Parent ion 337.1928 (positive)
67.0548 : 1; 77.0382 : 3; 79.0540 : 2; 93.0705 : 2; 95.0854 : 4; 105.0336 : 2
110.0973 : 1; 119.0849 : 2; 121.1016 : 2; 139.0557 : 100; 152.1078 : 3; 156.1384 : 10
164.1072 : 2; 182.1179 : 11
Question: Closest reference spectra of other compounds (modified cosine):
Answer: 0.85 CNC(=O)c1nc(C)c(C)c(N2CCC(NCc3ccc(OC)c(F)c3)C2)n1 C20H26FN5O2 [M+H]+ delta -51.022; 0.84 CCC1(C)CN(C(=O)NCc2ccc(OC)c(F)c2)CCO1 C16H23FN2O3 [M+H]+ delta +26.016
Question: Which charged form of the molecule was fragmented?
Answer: [M+H]+
Question: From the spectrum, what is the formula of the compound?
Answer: C18H25FN2O3
Question: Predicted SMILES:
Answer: COc1ccc(CNC(=O)N2CCC(C3CCOCC3)C2)cc1F
Question: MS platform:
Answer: Bruker timsTOF Pro 2
Question: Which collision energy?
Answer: 40 eV
Question: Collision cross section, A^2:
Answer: 187.5
